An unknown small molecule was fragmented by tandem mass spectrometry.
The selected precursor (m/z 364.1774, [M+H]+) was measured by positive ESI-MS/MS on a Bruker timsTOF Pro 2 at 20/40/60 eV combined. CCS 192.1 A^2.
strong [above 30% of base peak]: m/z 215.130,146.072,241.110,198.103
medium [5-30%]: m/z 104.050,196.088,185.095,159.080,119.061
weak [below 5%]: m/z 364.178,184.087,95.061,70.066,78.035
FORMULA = C20H21N5O2
SMILES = c1cc(OC)ccc1NC(=O)N1CCCC1c1nc(-c2ccccc2)n[nH]1
